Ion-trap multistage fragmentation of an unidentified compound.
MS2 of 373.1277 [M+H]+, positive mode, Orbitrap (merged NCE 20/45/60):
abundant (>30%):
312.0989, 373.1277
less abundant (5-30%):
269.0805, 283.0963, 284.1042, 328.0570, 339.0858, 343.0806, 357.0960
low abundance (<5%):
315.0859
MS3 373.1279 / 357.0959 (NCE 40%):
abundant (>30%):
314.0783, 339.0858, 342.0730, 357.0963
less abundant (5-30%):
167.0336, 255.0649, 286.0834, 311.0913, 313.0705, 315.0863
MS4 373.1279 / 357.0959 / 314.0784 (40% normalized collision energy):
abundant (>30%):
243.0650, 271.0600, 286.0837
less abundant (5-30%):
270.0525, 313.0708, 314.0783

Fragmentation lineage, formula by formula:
C20H21O7+, minus CH4 gives C19H17O7+, minus C2H3O gives C17H14O6+
{"formula": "C20H20O7", "np_class": "Shikimates and Phenylpropanoids / Flavonoids", "smiles": "COc1cc(OC)c2c(=O)cc(-c3cc(OC)c(OC)c(OC)c3)oc2c1", "name": "5,7,3',4',5'-Pentamethoxyflavone", "reported_from": "Neoraputia paraensis, Murraya paniculata and others"}
